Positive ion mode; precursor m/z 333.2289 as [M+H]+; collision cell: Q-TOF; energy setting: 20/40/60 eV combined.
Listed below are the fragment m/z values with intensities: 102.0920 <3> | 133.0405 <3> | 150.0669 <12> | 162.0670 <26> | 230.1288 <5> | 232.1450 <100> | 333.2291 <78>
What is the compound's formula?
C18H28N4O2
Compound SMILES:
O=C(NCc1ccnc(N2CCCCCC2)c1)N(CCO)C1CC1
